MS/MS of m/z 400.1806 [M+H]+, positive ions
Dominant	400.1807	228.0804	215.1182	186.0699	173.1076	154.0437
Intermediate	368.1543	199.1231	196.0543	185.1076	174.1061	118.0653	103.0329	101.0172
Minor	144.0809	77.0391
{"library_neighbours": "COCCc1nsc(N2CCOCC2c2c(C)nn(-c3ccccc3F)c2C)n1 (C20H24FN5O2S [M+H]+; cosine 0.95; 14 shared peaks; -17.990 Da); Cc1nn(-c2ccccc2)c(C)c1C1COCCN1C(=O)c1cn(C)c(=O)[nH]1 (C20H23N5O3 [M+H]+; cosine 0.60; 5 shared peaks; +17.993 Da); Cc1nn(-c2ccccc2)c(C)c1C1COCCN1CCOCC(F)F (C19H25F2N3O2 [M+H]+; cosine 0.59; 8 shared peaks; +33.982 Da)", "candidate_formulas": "C20H25N5O2S (+1.1 ppm), C18H35Cl2NO2S (-8.1 ppm), C17H26ClF4N3O (+8.2 ppm), C15H23ClFN9O (+8.8 ppm); 93 CHNOPSFCl formulas within 10 ppm", "formula": "C20H25N5O2S", "precursor_ion": "C20H26N5O2S+", "fragments": "228.0804 C9H14N3O2S+; 215.1182 C13H15N2O+; 186.0699 C7H12N3OS+; 173.1076 C11H13N2+; 154.0437 C6H8N3S+", "smiles": "COCCc1nsc(N2CCOCC2c2c(C)nn(-c3ccccc3)c2C)n1", "instrument": "Bruker timsTOF Pro 2", "collision_energy": "20/40/60 eV combined", "ccs": "197.4"}
